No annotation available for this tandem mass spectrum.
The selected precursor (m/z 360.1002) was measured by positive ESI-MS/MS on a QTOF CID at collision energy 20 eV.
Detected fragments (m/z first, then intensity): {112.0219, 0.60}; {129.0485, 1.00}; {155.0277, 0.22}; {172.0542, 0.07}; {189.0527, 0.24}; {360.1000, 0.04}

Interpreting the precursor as [M+H]+ gives M = 360.1002 - 1.0073, i.e. 359.0929 Da.
Of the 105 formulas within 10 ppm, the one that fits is C15H16F3N3O2S (+3.9 ppm, RDBE 8).
Observed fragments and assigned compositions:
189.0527 C9H8F3O+, loss of C6H9N3OS
172.0542 C6H10N3OS+, loss of C9H7F3O
155.0277 C6H7N2OS+, loss of C9H10F3NO
129.0485 C5H9N2S+, loss of C10H8F3NO2
112.0219 C5H6NS+, loss of C10H11F3N2O2
Assigned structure c1nc(CNC(=O)NC(C)c2ccc(OC(F)(F)F)cc2)sc1C; molecular formula C15H16F3N3O2S.
